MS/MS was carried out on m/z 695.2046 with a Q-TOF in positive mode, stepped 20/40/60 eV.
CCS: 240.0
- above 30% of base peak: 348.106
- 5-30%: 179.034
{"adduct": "[2M+H]+", "formula": "C15H16F3NO5", "smiles": "CC1(C(F)(F)F)CN(C(=O)c2ccc(OCC(=O)O)cc2)CCO1"}
